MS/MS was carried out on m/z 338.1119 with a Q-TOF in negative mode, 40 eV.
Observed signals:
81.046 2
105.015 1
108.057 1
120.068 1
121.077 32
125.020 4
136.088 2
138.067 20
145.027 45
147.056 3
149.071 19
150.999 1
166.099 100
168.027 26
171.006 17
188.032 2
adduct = [M-H]-
formula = C16H16F3N3O2
smiles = Cc1c[nH]c(C2(NC(=O)Cc3cc(F)c(F)cc3F)CCOC2)n1
name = N-[3-(4-methyl-1H-imidazol-2-yl)oxolan-3-yl]-2-(2,4,5-trifluorophenyl)acetamide
